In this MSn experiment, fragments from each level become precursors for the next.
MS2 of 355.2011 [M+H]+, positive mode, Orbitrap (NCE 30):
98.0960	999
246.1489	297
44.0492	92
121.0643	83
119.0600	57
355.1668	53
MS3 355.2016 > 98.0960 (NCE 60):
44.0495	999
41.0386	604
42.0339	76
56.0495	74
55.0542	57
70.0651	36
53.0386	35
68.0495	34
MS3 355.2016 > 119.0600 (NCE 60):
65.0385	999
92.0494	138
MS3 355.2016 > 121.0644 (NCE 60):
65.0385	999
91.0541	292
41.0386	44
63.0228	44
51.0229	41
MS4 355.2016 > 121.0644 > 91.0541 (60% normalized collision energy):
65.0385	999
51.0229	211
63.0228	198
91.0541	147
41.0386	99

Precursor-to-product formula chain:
C21H27N2O3+ -(C15H15NO3)-> C6H12N+
C21H27N2O3+ -(C13H18N2O2)-> C8H9O+ -(CH2O)-> C7H7+
Formula: C21H26N2O3
Smiles: COc1ccccc1CC(=O)N1CCCC(COc2cccc(C)n2)C1
